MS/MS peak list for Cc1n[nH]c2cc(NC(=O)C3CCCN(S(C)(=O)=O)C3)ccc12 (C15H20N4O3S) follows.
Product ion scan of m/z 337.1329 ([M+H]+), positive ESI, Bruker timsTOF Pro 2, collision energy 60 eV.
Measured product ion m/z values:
strong (>30%): 148.0872 147.0794 107.0607 84.0809 80.0497
medium (5-30%): 202.0979 174.0667 149.0710 146.0717 133.0637 133.0403 132.0682 131.0606 121.0763 120.0676 82.0650
CCS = 181.8
